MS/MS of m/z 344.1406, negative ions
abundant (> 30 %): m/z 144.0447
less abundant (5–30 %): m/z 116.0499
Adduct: [M-H]-
Neutral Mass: 345.1477
Candidate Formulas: C21H19N3O2 (+0.4 ppm), C15H24ClF4NO (-1.1 ppm), C12H28ClN3O4S (-3.0 ppm), C11H25FN3O6P (+4.0 ppm); 30 CHNOPSFCl formulas within 5 ppm
Formula: C21H19N3O2
Smiles: c1(CCNC(=O)c2cc(=O)[nH]c3ccccc23)cn(C)c2ccccc12
Instrument: Orbitrap ID-X
Collision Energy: NCE 60%
